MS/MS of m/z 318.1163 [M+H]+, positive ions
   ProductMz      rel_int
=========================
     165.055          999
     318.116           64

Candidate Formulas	C8H21FN5O3PS (+1.1 ppm), C17H19NO3S (+1.4 ppm), C12H22F3NOS2 (-1.5 ppm), C18H12FN5 (+4.3 ppm), C10H13F6N5 (+4.8 ppm); 23 CHNOPSFCl formulas within 5 ppm
Formula	C17H19NO3S
Precursor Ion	C17H20NO3S+
Fragments	165.055 C9H9O3+
Rdbe	9
Name	2,4-dimethoxy-N-{[1-(thiophen-3-yl)cyclopropyl]methyl}benzamide
Smiles	COc1ccc(C(=O)NCC2(c3ccsc3)CC2)c(OC)c1
Instrument	Orbitrap ID-X
Collision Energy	20% (normalized)
